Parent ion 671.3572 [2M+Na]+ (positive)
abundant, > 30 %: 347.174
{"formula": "C20H24N2O2", "fragments": "347.174 C20H24N2NaO2+", "instrument": "Bruker timsTOF Pro 2", "collision_energy": "40 eV", "ccs": "254.3"}
